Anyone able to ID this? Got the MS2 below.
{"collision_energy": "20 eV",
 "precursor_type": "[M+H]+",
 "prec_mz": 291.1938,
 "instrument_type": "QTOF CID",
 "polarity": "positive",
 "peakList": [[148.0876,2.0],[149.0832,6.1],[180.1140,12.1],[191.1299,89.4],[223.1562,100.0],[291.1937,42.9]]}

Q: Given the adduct [M+H]+, what is the neutral mass? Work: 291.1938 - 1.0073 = 290.1865 Da.
Formula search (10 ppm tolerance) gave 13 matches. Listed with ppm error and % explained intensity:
C11H23FN6O2 -0.4 ppm, 100%
C12H27N4O2P -2.2 ppm, 56%
C14H22N6O +3.5 ppm, 100%
C14H30N2S2 +5.1 ppm, 48%
C15H27FO4 -9.7 ppm, 43%
Equal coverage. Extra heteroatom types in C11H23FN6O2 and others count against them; C14H22N6O stands (+3.5 ppm, RDBE 7).
Which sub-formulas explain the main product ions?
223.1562 C11H19N4O+, loss of C3H4N2
191.1299 C10H15N4+, loss of C4H8N2O
180.1140 C9H14N3O+, loss of C5H9N3
149.0832 C7H9N4+, loss of C7H14N2O
Substructures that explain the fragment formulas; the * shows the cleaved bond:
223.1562 *C1CC(OC)CN1Cc1ncnn1CCC
191.1299 *C1CC(*)N(Cc2ncnn2CCC)C1
180.1140 *CN1CC(OC)CC1c1ncc[nH]1
149.0832 *CN(*)Cc1ncnn1CCC
It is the C14H22N6O compound drawn as CCCn1ncnc1CN1CC(OC)CC1c1ncc[nH]1.
